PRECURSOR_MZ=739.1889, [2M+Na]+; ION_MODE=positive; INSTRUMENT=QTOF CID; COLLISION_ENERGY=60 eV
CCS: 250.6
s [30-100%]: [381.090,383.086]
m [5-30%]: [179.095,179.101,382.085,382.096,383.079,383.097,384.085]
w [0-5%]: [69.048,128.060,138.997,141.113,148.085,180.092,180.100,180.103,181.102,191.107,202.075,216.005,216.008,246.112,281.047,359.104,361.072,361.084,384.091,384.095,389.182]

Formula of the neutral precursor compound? C18H16ClFN4O. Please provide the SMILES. CN1CCN(Cc2nnc(-c3ccccc3Cl)o2)c2ccc(F)cc21.
